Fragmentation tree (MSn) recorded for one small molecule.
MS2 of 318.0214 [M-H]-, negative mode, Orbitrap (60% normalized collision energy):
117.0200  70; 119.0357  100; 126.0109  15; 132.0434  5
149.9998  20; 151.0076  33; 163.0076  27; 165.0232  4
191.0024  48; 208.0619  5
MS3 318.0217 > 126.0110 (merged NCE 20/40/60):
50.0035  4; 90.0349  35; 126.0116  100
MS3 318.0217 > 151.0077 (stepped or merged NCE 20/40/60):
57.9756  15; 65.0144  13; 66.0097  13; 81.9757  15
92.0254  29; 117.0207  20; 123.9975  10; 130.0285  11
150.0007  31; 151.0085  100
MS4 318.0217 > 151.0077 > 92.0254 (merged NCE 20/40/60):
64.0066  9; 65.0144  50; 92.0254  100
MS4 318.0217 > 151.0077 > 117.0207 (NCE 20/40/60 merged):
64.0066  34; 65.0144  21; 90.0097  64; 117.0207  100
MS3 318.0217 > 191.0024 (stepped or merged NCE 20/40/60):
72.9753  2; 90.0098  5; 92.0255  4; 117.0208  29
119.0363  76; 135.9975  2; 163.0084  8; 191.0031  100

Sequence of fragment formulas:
C13H9ClN5OS- -(C7H4N4OS)-> C6H5ClN-
C13H9ClN5OS- -(C8H6ClNO)-> C5H3N4S- -(CHNS)-> C4H2N3-
C13H9ClN5OS- -(C8H6ClNO)-> C5H3N4S- -(H2S)-> C5HN4-
{"formula": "C13H10ClN5OS", "smiles": "O=C(CSc1ncnc2nc[nH]c12)Nc1ccccc1Cl"}
